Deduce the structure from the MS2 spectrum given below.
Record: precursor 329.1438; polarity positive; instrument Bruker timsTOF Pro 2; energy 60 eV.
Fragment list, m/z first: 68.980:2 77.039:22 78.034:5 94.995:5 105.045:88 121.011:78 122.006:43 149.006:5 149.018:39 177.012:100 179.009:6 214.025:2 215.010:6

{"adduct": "[M+H]+", "formula": "C17H20N4OS", "smiles": "C#CC(C)(C)N1CCN(C(=O)c2ccc(-c3cc[nH]n3)s2)CC1"}
